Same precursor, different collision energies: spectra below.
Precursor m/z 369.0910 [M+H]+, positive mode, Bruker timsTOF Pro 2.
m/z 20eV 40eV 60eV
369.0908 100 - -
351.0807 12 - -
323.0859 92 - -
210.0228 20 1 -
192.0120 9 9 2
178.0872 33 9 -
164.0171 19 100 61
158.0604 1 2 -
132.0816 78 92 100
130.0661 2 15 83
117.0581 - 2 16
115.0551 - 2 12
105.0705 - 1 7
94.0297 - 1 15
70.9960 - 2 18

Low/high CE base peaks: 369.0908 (C19H17N2O4S+) / 132.0816 (C9H10N+).
Formula: C19H16N2O4S. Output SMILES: O=C(O)C1Cc2ccccc2CN1C(=O)Cc1csc(-c2ccoc2)n1.
